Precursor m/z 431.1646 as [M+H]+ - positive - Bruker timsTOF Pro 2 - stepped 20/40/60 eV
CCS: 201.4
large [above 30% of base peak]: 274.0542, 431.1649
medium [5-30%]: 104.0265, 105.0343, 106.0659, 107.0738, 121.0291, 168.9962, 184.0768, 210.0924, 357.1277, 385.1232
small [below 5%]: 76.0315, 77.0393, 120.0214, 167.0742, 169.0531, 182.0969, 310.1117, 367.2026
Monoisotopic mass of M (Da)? 430.1562. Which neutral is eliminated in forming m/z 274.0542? C8H15NO2. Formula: C22H26N2O5S. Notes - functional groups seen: ester; amide; aniline nitrogen; sulfonamide; benzene ring; piperidine. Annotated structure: CCOC(=O)C1CCN(C(=O)c2cccc(S(=O)(=O)N(C)c3ccccc3)c2)CC1. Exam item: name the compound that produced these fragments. ethyl 1-{3-[methyl(phenyl)sulfamoyl]benzoyl}piperidine-4-carboxylate.
